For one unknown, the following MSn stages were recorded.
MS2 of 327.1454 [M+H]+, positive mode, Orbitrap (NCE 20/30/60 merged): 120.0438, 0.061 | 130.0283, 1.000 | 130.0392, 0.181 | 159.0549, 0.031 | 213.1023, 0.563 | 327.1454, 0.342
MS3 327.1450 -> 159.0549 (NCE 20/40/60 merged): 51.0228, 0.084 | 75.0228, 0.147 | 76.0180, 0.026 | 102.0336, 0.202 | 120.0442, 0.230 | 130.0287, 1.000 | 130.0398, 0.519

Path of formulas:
C17H19N4O3+ -(C8H12N2O2)-> C9H7N2O+
Q: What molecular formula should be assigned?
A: C17H18N4O3
Q: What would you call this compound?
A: 4-{3-[(3-METHYL-1,2,4-OXADIAZOL-5-YL)METHOXY]PIPERIDINE-1-CARBONYL}BENZONITRILE
Q: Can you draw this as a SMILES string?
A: Cc1noc(COC2CCCN(C(=O)c3ccc(C#N)cc3)C2)n1
